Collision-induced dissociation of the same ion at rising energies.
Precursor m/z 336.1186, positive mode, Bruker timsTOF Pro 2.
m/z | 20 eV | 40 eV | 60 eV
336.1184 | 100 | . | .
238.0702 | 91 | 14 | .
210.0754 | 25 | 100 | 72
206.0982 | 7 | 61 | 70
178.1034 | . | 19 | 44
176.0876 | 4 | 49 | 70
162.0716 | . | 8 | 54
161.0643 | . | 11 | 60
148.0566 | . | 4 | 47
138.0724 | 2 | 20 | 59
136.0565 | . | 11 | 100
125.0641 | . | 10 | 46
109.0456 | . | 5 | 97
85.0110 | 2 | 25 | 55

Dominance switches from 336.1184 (C16H19FN3O2S+) to 136.0565 (C8H7FN+) across the collision energy range.
Q: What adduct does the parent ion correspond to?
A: [M+H]+
Q: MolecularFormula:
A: C16H18FN3O2S
Q: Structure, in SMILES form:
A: Cc1nc(CSC2CCCN(c3ccc(F)cc3C)C2=O)no1
